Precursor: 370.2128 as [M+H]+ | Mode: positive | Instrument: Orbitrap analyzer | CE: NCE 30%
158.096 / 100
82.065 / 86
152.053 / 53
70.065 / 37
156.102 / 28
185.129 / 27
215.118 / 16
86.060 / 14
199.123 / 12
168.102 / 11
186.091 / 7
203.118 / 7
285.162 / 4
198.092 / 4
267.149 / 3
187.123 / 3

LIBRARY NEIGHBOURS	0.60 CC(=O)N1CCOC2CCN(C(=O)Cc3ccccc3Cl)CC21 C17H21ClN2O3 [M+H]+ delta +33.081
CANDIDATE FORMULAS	C21H27N3O3 (+0.8 ppm), C17H31F3NO2P (+2.9 ppm), C16H28ClN7O (+3.1 ppm), C18H34ClF2NS (-3.6 ppm), C20H32ClNO3 (-4.2 ppm); 22 CHNOPSFCl formulas within 5 ppm
FORMULA	C21H27N3O3
SMILES	c12cccc(CC)c1[nH]cc2CC(=O)N1CCC2(CC1)NC(=O)C(CC)O2
